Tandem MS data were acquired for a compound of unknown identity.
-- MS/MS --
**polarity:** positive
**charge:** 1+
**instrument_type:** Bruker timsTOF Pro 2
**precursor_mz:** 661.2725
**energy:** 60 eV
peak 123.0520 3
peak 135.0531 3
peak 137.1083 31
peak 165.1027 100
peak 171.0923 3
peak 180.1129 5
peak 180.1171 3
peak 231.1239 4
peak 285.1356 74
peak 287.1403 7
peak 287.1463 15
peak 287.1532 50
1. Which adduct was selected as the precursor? [2M+H]+
2. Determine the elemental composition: C16H18N4O4
3. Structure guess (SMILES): O=c1[nH]nc(CC)c(CC)c1CNC(=O)c1cc(C(=O)O)ccn1
4. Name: 2-{[(5,6-diethyl-3-oxo-2,3-dihydropyridazin-4-yl)methyl]carbamoyl}pyridine-4-carboxylic acid
